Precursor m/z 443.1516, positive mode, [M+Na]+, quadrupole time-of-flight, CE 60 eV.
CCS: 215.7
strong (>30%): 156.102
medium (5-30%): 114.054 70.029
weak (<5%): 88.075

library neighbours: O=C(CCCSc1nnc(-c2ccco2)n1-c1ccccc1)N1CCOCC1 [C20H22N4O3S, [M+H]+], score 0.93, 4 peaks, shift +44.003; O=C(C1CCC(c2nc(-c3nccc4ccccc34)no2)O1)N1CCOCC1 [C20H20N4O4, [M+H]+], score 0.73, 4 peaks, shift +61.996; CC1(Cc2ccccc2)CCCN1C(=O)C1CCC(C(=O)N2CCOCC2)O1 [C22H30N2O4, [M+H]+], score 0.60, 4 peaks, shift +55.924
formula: C23H24N4O2S
groups: amide, thioether, benzene ring, morpholine
smiles: O=C(CCCSc1nnc(-c2ccccc2)c(-c2ccccc2)n1)N1CCOCC1
